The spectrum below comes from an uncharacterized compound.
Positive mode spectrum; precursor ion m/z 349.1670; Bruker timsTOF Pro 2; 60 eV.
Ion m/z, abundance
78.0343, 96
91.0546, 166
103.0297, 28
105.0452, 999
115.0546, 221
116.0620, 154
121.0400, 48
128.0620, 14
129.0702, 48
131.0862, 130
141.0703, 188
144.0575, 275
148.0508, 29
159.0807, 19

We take [M+H]+, so the intact neutral weighs 349.1670 - 1.0073 = 348.1597 Da.
Formula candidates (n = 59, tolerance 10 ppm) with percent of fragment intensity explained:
C17H21FN4O3 -0.1 ppm, 100%
C10H21FN10OS -2.1 ppm, 100%
C20H20N4O2 +3.2 ppm, 100%
C10H18F2N10O2 +4.3 ppm, 100%
C17H24N4O2S -6.5 ppm, 100%
Parsimony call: C20H20N4O2 (+3.2 ppm, RDBE 13) beats C17H21FN4O3, which covers the fragments equally but needs more heteroatom kinds.
Assigned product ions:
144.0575 C8H6N3+, loss of C12H15NO2
141.0703 C11H9+, loss of C9H12N4O2
131.0862 C10H11+, loss of C10H10N4O2
116.0620 C9H8+, loss of C11H13N4O2
115.0546 C9H7+, loss of C11H14N4O2
91.0546 C7H7+, loss of C13H14N4O2; benzyl/tropylium
78.0343 C5H4N+, loss of C15H17N3O2
Q: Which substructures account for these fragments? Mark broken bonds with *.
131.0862 *C1CC1c1cccc(C)c1
116.0620 *c1cccc(C2CC2*)c1
115.0546 *c1cccc(C2CC2*)c1
91.0546 *c1cccc(C)c1
Record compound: N-methyl-2-(3-methylphenyl)-N-{[3-(pyridin-3-yl)-1,2,4-oxadiazol-5-yl]methyl}cyclopropane-1-carboxamide [C20H20N4O2] Cc1cccc(C2CC2C(=O)N(C)Cc2nc(-c3cccnc3)no2)c1
Alternative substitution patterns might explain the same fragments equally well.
